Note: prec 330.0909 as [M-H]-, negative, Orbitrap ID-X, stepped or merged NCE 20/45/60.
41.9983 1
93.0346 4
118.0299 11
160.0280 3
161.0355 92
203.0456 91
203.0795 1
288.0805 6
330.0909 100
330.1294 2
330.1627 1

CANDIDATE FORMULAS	C9H11F6N7 (+0.5 ppm), C13H21ClF3NOS (-0.8 ppm), C16H17N3O3S (-2.7 ppm); 34 CHNOPSFCl formulas within 5 ppm
FORMULA	C16H17N3O3S
SMILES	CC(=O)Oc1cccc(C(=O)Nc2nnc(C3CCCC3)s2)c1
